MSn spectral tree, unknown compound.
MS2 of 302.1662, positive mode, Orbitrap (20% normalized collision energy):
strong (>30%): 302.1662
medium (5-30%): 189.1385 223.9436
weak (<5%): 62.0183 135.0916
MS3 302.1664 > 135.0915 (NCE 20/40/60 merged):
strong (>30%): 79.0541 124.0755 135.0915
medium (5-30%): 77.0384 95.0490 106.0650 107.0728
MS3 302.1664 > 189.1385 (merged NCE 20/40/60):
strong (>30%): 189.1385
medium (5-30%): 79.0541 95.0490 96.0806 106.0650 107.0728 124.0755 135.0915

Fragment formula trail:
C17H21FN3O+ -(C9H10FNO)-> C8H11N2+
C17H21FN3O+ -(C5H4FNO)-> C12H17N2+
Precursor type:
[M+H]+
So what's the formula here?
C17H20FN3O
Candidate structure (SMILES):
c1(OCC2CCN(Cc3cccc(C)n3)C2)ccc(F)cn1
